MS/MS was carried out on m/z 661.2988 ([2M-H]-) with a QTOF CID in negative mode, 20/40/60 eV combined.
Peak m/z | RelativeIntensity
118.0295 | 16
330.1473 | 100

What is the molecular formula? C17H21N3O4
Formula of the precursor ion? C34H41N6O8-
Which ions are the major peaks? 330.1473 C17H20N3O4-
Double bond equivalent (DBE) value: 9
Resolved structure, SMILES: Oc1cccc(-c2nnc(CNC3CCOC34CCOCC4)o2)c1
